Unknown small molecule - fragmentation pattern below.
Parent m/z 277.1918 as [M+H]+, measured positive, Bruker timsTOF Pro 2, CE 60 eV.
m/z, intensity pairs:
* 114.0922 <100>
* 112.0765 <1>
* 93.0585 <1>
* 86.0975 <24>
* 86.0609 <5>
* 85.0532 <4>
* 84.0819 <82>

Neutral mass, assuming [M+H]+: 277.1918 - 1.0073 = 276.1845 Da.
Mass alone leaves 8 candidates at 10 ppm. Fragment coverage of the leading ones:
C13H25FN2O3 -1.4 ppm, 100%
C16H24N2O2 +2.7 ppm, 100%
C9H21FN8O +8.3 ppm, 100%
Parsimony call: C16H24N2O2 (+2.7 ppm, RDBE 6) beats C13H25FN2O3, which covers the fragments equally but needs more heteroatom kinds.
Given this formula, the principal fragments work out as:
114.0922 C6H12NO+, loss of C10H13NO
86.0975 C5H12N+, loss of C11H13NO2
86.0609 C4H8NO+, loss of C12H17NO
85.0532 C4H7NO+, loss of C12H18NO
84.0819 C5H10N+, loss of C11H15NO2
Here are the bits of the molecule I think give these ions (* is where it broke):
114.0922 *C1COCCN1CC
85.0532 *C1COCCN1*
The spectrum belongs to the C16H24N2O2 compound CCc1cc(NC(=O)C2COCCN2CC)ccc1C.
Caveat: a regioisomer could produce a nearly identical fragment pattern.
